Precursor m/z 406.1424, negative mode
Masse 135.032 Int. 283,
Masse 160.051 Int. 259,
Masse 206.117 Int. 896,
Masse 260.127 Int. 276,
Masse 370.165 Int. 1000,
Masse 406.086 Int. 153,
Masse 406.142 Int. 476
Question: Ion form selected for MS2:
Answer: [M+Cl]-
Question: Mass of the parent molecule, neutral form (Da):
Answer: 371.1733
Question: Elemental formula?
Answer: C21H25NO5
Question: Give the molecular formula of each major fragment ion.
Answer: 370.165 C21H24NO5-, 206.117 C12H16NO2-, 135.032 C7H5NO2-
Question: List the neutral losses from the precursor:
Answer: ClH (hydrogen chloride) to 370.165
Question: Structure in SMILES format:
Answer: CCCCCOC(=O)c1ccc(NC(=O)C2C3CC4OC(=O)C2C4C3)cc1
Question: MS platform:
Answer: Orbitrap ID-X
Question: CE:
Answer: NCE 15/20/60 merged
